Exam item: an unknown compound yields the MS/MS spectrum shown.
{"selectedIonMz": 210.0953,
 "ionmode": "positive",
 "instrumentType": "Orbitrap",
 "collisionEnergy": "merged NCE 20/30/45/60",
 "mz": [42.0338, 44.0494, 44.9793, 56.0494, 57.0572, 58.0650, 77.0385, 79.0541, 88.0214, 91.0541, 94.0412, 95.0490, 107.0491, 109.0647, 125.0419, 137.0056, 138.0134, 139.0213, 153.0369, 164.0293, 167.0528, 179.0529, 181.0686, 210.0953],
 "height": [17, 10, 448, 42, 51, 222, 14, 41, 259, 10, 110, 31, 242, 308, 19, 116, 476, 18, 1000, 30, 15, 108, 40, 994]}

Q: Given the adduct [M+H]+, what is the neutral mass? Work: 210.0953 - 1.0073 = 209.0880 Da.
Of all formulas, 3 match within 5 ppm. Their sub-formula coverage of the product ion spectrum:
C8H16FNO2S -2.7 ppm, 33%
C11H15NOS +2.8 ppm, 100%
C6H10F3N5 -3.9 ppm, 11%
The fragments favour C11H15NOS (+2.8 ppm; RDBE 5).
Consistent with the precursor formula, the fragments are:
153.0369 C8H9OS+, loss of C3H7N
138.0134 C7H6OS+, loss of C4H10N
109.0647 C7H9O+, loss of C4H7NS
107.0491 C7H7O+, loss of C4H9NS
88.0214 C3H6NS+, loss of C8H10O
58.0650 C3H8N+, loss of C8H8OS
44.9793 CHS+, loss of C10H15NO
What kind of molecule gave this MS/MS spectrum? Organoheterocyclic compounds > Benzothiazepines
The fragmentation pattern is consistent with c1cc(OC)cc2c1SCCN(C)C2, formula C11H15NOS.
